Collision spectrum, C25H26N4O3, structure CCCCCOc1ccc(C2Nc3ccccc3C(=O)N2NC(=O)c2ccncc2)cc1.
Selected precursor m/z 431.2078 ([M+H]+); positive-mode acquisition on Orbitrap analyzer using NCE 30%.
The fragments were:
         m/z      rel_int
-------------------------
    120.0442         1000
    224.0707          127
    273.1235           32
    294.1491          702
    312.1686           26
